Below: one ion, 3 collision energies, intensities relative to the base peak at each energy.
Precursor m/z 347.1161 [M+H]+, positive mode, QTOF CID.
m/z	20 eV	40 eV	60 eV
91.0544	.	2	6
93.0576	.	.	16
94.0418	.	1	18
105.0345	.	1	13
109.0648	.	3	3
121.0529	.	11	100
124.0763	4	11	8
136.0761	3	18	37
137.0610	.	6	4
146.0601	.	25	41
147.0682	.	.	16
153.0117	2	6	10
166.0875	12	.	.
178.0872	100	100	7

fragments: 178.0872 C10H12NO2+, 166.0875 C9H12NO2+, 153.0117 C8H6ClO+, 146.0601 C9H8NO+, 136.0761 C8H10NO+, 124.0763 C7H10NO+, 105.0345 C7H5O+, 93.0576 C6H7N+
formula: C18H19ClN2O3
smiles: COc1ccc(CNC(=O)c2ccc(C)cc2Cl)cc1NC(C)=O
